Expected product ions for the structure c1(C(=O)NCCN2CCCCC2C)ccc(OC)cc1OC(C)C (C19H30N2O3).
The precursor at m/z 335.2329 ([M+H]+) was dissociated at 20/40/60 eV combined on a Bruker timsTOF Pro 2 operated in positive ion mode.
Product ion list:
95.0492 ... 0.092; 108.0209 ... 0.030; 123.0445 ... 0.028; 126.1282 ... 0.028; 150.0554 ... 0.038; 151.0396 ... 1.000; 193.0864 ... 0.070; 194.0819 ... 0.671; 236.1286 ... 0.360; 335.2334 ... 0.644
